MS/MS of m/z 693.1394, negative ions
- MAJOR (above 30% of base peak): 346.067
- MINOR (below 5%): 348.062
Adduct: [2M-H]-
Formula: C15H16ClF2NO4
Instrument: Bruker timsTOF Pro 2
Collision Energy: 20 eV
Ccs: 243.2
